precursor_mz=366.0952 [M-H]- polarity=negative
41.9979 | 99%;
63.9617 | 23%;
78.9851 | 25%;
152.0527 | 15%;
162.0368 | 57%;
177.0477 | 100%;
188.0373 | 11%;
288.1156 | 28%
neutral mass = 367.1024
formula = C16H21N3O3S2
fragments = 41.9979 CNO-
smiles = Cc1cc(C)c2sc(NC(=O)C3CCCCN3S(C)(=O)=O)nc2c1
instrument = Orbitrap ID-X
collision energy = 60% (normalized)
